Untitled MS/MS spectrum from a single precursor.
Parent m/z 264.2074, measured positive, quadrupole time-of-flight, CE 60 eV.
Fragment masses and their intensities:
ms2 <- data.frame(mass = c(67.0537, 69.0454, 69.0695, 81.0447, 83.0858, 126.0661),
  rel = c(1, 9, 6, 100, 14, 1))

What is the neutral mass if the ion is [M+H]+? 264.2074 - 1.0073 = 263.2001 Da.
Within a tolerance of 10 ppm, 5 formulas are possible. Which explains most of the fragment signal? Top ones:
C15H25N3O +1.4 ppm, 100%
C12H26FN3O2 -3.0 ppm, 15%
C13H30NO2P -4.9 ppm, 92%
C8H22FN9 +7.2 ppm, 23%
Alternative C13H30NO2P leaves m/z 69.0454 unexplained; C15H25N3O annotates it as C3H5N2+.
Given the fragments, C15H25N3O is the most plausible formula (+1.4 ppm; RDBE 5).
Diagnostic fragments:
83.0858 C6H11+, loss of C9H15N3O
81.0447 C4H5N2+, loss of C11H21NO
69.0695 C5H9+, loss of C10H17N3O
69.0454 C3H5N2+, loss of C12H21NO
Assign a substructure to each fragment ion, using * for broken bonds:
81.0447 *Cn1cccn1
69.0454 *n1cccn1
Structure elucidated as CC1(C)CC(NC(=O)Cn2cccn2)CC(C)(C)C1; its formula is C15H25N3O.
